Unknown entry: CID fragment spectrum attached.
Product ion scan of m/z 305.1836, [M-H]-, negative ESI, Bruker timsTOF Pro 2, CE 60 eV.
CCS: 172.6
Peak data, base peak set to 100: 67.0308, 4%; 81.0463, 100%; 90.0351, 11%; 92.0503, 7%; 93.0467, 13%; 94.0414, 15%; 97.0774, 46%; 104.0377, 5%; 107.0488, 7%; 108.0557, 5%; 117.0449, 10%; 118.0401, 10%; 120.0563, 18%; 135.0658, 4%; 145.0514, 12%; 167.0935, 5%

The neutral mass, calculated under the [M-H]- assumption, is 305.1836 + 1.0073 = 306.1909 Da.
10 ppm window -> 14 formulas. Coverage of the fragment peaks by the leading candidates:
C13H22N8O -2.6 ppm, 100%
C15H25F3N2O -3.3 ppm, 83%
C15H31ClN2S +4.0 ppm, 85%
C10H23FN8O2 -6.3 ppm, 80%
C16H26N4S +10.0 ppm, 98%
Only C13H22N8O explains m/z 167.0935, assigning it to C7H11N4O-; C16H26N4S does not.
C13H22N8O was retained as the molecular formula: -2.6 ppm, RDBE 7, best fragment agreement.
Observed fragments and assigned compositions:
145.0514 C7H5N4-, loss of C6H16N4O
120.0563 C6H6N3-, loss of C7H15N5O
118.0401 C6H4N3-, loss of C7H17N5O
108.0557 C5H6N3-, loss of C8H15N5O
104.0377 C6H4N2-, loss of C7H17N6O
94.0414 C4H4N3-, loss of C9H17N5O
93.0467 C5H5N2-, loss of C8H16N6O
92.0503 C6H6N-, loss of C7H15N7O
81.0463 C4H5N2-, loss of C9H16N6O
Each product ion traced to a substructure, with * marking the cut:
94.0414 *CC(*)c1c[nH]nn1
Final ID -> COC1CN(Cc2nnnn2C(C)(C)C)CC1c1c[nH]nn1 | C13H22N8O
